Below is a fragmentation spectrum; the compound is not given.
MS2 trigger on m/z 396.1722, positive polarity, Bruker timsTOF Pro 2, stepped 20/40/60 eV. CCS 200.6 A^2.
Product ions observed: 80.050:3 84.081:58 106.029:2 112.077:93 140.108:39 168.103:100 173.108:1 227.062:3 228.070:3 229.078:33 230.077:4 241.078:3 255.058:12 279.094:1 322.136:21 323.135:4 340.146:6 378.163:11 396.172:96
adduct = [M+H]+
neutral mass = 395.1645
fragments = 322.136 C19H17FN3O+, 229.078 C13H10FN2O+, 140.108 C8H14NO+, 112.077 C6H10NO+, 84.081 C5H10N+
neutral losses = C3H6O2 (C3H6O2 (methyl acetate or propionic acid)) to 322.136
formula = C22H22FN3O3
rdbe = 13
groups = amide; benzene ring; piperidine; aryl fluoride
name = N-[2-(4-fluorophenyl)-1,3-benzoxazol-6-yl]-1-propanoylpiperidine-3-carboxamide
smiles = CCC(=O)N1CCCC(C(=O)Nc2ccc3nc(-c4ccc(F)cc4)oc3c2)C1
